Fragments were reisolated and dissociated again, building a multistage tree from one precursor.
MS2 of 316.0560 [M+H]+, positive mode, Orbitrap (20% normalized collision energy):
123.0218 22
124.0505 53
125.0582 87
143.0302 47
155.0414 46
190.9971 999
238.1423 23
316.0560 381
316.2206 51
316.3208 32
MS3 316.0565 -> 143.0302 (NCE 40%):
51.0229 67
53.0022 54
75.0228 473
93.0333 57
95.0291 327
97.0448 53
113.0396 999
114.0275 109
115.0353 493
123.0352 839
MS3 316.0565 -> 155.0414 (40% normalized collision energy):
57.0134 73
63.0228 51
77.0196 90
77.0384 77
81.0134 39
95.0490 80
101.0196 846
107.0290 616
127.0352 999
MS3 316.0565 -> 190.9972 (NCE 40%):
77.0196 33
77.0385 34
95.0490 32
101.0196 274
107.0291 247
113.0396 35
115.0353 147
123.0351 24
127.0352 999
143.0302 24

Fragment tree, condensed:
C12H12F2N3O3S+ -(C5H7N3O)-> C7H5F2O2S+
1. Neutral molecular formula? C12H11F2N3O3S
2. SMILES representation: c1(S(=O)(=O)Nc2nnc(C3CC3)o2)cc(F)c(C)cc1F
